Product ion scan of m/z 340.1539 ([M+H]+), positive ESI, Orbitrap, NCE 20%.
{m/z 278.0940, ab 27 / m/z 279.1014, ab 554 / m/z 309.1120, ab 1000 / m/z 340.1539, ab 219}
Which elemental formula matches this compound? C20H21NO4
What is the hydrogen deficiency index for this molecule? 11
Title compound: L-dicentrine
Please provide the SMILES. COc1cc2c(cc1OC)-c1c3c(cc4c1C(C2)N(C)CC4)OCO3
Which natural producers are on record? Stephania pierrei, Stephania abyssinica, Ocotea leucoxylon, Lindera megaphylla, among others
